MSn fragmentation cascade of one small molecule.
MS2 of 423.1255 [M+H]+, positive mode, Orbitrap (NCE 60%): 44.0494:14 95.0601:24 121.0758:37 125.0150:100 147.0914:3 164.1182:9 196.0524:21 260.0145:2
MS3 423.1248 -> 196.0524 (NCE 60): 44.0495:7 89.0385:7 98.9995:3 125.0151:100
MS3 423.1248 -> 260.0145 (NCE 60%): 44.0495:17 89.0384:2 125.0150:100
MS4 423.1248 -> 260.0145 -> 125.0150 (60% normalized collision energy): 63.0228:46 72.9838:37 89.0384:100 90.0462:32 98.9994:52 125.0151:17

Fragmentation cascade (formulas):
C19H24ClN4O3S+ -(C9H13N3O2S)-> C10H11ClNO+
C19H24ClN4O3S+ -(C9H13N3)-> C10H11ClNO3S+ -(C3H5NO3S)-> C7H6Cl+
Chemical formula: C19H23ClN4O3S
Resolved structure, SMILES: O=C(Cc1ccccc1Cl)NCCS(=O)(=O)N1CCN(c2ccccn2)CC1
